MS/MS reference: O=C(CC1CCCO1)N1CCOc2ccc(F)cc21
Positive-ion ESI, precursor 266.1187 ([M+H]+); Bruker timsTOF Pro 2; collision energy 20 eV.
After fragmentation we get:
abundant [over 30%]	71.0494, 154.0670
less abundant [5 to 30%]	113.0601, 180.0465, 266.1201
low abundance [up to 5%]	152.0505, 196.0787, 236.1085, 248.1086
CCS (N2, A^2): 155.8
